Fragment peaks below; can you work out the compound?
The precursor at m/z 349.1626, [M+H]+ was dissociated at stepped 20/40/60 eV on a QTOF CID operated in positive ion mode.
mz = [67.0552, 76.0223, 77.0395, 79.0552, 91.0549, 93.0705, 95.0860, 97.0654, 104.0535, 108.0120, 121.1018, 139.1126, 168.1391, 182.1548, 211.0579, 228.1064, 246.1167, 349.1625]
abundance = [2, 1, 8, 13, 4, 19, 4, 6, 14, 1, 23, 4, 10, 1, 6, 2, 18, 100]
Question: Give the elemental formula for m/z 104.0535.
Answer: C4H10NS+
Question: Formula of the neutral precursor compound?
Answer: C15H28N2O3S2
Question: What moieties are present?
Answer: secondary amine; sulfonamide; thioether
Question: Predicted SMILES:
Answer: O=S(=O)(CCNC1CCC2(CCCO2)CC1)N1CCSCC1
